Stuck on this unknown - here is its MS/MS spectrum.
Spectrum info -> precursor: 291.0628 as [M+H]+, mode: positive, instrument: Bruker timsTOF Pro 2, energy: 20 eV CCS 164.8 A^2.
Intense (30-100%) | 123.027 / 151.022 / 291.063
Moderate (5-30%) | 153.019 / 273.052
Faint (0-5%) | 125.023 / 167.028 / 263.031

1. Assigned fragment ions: 273.052 C14H13N2S2+; 151.022 C8H7OS+; 123.027 C7H7S+
2. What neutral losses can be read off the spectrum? H2O (water) to 273.052
3. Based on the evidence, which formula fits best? C14H14N2OS2
4. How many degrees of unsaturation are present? 9
5. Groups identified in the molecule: amide; thiophene; thiazole
6. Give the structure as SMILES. O=C(Nc1nc(C2CC2)cs1)c1sccc1C1CC1
7. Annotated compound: 3-cyclopropyl-N-(4-cyclopropyl-1,3-thiazol-2-yl)thiophene-2-carboxamide
